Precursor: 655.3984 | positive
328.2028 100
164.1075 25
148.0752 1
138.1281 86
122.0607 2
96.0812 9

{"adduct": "[2M+H]+", "neutral_mass": "327.1947", "formula": "C19H25N3O2", "precursor_ion": "C38H51N6O4+", "smiles": "CC(=O)Nc1cccc(CNC(=O)c2cc(C)n(C(C)C)c2C)c1", "instrument": "Bruker timsTOF Pro 2", "collision_energy": "20/40/60 eV combined", "ccs": "259.1"}
